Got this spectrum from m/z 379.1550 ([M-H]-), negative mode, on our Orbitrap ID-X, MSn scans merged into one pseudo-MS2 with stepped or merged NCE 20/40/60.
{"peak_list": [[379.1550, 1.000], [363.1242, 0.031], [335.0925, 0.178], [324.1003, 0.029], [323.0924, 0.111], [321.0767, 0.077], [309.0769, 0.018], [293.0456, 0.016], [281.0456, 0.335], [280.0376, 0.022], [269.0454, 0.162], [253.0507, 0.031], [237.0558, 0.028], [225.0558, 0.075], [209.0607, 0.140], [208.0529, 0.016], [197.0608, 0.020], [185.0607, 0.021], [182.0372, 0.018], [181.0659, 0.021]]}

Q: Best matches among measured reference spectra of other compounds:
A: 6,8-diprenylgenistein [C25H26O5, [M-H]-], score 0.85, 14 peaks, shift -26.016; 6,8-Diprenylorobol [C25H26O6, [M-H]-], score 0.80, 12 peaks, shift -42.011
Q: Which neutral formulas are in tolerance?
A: C11H25ClN10OS (+0.2 ppm), C23H24O5 (-0.3 ppm), C12H26ClN8O2P (+4.7 ppm); 48 CHNOPSFCl formulas within 5 ppm
Q: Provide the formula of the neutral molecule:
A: C23H24O5
Q: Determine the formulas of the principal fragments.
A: 363.1242 C22H19O5-, 323.0924 C19H15O5-, 269.0454 C15H9O5-, 253.0507 C15H9O4-, 225.0558 C14H9O3-
Q: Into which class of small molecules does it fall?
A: Organoheterocyclic compounds > Benzopyrans
Q: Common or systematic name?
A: 8-Desoxygartanin
Q: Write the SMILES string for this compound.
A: o1c2c(O)cccc2c(=O)c2c(O)c(CC=C(C)C)c(O)c(CC=C(C)C)c12
Q: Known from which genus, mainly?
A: Garcinia
